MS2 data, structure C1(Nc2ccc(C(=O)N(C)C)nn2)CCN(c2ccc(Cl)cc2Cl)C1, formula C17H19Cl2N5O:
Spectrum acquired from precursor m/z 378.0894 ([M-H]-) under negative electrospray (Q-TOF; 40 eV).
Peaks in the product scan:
strong (>30%): 159.9732 [C6H4Cl2N-] 164.0837 [C8H10N3O-]
medium (5-30%): 132.0569 [C7H6N3-] 165.0785 [C7H9N4O-] 178.0981 [C9H12N3O-] 205.1092 [C10H13N4O-] 305.0368 [C14H11Cl2N4-]
weak (<5%): 107.0620 118.0425 123.9959 [C6H3ClN-] 144.0569 [C8H6N3-] 176.0843
Collision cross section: 207.0
